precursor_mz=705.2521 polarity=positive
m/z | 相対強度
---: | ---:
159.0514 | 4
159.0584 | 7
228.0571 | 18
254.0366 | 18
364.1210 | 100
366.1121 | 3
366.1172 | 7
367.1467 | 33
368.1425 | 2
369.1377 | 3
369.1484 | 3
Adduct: [2M+Na]+
Formula: C17H19N5OS
Fragments: 364.1210 C17H19N5NaOS+; 254.0366 C11H9N3NaOS+; 228.0571 C10H11N3NaS+; 159.0514 C7H8N2NaO+
Smiles: C(=O)(Nc1nnc(Cc2ccc(C)cc2)s1)NC1CCCC1C#N
Name: 1-(2-cyanocyclopentyl)-3-{5-[(4-methylphenyl)methyl]-1,3,4-thiadiazol-2-yl}urea
Instrument: Bruker timsTOF Pro 2
Collision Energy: 20/40/60 eV combined
Ccs: 252.3
